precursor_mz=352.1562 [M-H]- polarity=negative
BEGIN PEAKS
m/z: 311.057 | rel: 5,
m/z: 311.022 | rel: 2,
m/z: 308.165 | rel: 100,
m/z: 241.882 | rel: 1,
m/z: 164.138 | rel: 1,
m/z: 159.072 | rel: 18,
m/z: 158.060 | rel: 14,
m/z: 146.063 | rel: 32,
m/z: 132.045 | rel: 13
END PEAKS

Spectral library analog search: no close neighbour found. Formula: C21H23NO4. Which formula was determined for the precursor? C21H22NO4-. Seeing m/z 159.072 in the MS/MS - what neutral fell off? C11H13O3. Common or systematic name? 1-[2-(methoxymethyl)benzoyl]-4-phenylpiperidine-4-carboxylic acid. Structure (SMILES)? COCc1ccccc1C(=O)N1CCC(C(=O)O)(c2ccccc2)CC1. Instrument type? Bruker timsTOF Pro 2. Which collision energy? 20/40/60 eV combined. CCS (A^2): 212.2.
